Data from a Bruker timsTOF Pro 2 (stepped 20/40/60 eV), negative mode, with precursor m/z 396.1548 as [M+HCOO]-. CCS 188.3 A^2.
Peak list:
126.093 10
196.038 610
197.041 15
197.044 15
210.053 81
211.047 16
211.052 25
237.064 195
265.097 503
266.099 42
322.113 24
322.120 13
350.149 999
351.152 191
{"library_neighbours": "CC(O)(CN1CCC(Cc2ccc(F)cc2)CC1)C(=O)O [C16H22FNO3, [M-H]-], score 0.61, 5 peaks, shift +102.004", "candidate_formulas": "C14H26ClN3O5 (+1.4 ppm), C18H20F3N3O (+2.1 ppm), C17H28ClF2NS (-9.4 ppm); 51 CHNOPSFCl formulas within 10 ppm", "formula": "C18H20F3N3O", "groups": "amide, benzene ring, pyridine, pyrrolidine, trifluoromethyl", "smiles": "c1cccc2nc(C(F)(F)F)cc(N3CCCC3C(=O)NCCC)c12"}
